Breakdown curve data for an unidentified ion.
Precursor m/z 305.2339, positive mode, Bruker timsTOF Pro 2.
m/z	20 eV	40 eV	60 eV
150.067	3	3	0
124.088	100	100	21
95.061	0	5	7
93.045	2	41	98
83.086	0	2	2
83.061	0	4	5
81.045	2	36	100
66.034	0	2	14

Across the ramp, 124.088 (C6H10N3+) is the base peak at the low end and 81.045 (C4H5N2+) at the high end.
ADDUCT	[M+H]+
FRAGMENTS	124.088 C6H10N3+, 93.045 C5H5N2+, 81.045 C4H5N2+
FORMULA	C17H28N4O
SMILES	CC(C)CC1(CNC(=O)N(C)Cc2cnccn2)CCCC1
